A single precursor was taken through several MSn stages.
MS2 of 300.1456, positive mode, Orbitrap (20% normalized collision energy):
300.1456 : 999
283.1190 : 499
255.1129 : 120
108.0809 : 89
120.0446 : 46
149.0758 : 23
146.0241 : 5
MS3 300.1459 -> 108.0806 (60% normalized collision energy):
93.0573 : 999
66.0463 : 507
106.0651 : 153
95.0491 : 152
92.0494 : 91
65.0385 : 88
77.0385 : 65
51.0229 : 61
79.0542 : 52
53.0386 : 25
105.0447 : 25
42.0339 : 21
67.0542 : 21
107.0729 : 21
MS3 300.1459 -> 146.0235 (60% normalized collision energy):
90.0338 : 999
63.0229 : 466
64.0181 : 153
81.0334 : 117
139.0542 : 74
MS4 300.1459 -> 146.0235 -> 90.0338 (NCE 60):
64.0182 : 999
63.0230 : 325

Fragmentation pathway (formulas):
C15H18N5O2+ -(C7H14N4)-> C8H4NO2+ -(C2O2)-> C6H4N+
1. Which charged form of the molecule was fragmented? [M+H]+
2. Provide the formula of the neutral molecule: C15H17N5O2
3. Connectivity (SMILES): Cn1nnc2c1CC(C(=O)Nc1ccc(C(N)=O)cc1)CC2
4. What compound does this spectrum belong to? N-(4-carbamoylphenyl)-1-methyl-4,5,6,7-tetrahydro-1H-1,2,3-benzotriazole-6-carboxamide
